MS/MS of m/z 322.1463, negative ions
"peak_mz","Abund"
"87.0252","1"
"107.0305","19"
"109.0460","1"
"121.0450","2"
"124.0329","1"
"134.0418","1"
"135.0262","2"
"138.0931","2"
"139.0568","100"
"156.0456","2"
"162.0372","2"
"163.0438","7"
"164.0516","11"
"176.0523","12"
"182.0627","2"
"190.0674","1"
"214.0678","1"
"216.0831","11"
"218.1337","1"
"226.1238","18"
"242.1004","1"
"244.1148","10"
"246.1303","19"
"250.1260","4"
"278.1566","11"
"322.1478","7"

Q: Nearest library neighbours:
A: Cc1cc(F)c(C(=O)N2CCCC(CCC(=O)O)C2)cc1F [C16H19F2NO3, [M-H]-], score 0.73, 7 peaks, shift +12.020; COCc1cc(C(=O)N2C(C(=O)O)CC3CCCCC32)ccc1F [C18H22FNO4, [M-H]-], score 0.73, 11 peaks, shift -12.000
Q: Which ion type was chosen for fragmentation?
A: [M-H]-
Q: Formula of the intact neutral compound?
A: C17H22FNO4
Q: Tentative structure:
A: COCc1cc(C(=O)N2CCCC(CCC(=O)O)C2)ccc1F
Q: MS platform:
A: Bruker timsTOF Pro 2
Q: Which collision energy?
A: 40 eV
Q: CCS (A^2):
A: 176.0
